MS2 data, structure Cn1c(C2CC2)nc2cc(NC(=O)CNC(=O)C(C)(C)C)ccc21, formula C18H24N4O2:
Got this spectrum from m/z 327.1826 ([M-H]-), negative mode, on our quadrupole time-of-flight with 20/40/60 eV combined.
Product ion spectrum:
140.0719, 29 / 170.0715, 2 / 171.0802, 73 / 186.1038, 11 / 198.0669, 12 / 327.1831, 100
